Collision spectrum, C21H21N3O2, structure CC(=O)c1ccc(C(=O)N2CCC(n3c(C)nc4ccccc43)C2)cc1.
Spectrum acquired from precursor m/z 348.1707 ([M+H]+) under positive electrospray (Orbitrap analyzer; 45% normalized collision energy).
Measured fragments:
96.0441   0.02
133.0758   0.24
147.0438   1.00
216.1019   0.25
348.1706   0.03
